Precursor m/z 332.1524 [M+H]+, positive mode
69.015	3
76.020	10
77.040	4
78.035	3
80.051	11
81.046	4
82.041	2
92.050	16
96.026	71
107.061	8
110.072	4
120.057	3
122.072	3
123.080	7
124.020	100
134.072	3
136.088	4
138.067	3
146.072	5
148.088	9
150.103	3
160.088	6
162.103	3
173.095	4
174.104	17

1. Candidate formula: C16H18FN5O2
2. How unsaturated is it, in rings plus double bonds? 10
3. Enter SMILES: O=C(NCC1CCC(c2nc(C3CC3)n[nH]2)O1)c1ccncc1F
4. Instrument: Bruker timsTOF Pro 2
5. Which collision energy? 60 eV
6. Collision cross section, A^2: 176.6
